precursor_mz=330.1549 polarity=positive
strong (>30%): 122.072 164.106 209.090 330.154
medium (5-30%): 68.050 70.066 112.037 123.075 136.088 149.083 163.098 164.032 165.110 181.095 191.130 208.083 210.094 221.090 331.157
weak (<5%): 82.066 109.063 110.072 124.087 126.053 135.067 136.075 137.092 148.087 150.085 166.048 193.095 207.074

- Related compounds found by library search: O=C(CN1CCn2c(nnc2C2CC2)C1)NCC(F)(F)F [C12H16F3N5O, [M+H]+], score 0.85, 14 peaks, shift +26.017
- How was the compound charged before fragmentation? [M+H]+
- Based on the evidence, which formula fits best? C14H18F3N5O
- Suggested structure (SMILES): O=C1C(N2CCn3c(nnc3C3CC3)C2)CCN1CC(F)(F)F
- Instrument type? Bruker timsTOF Pro 2
- Which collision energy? 40 eV
